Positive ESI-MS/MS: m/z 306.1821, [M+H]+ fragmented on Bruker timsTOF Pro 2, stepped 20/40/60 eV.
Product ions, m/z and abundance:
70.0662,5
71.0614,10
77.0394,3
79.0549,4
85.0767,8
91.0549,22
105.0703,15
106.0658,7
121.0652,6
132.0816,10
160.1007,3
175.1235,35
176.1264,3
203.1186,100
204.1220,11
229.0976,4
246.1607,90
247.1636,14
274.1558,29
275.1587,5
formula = C16H23N3O3
smiles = CCNC(=O)N1CCN(C(=O)C(OC)c2ccccc2)CC1
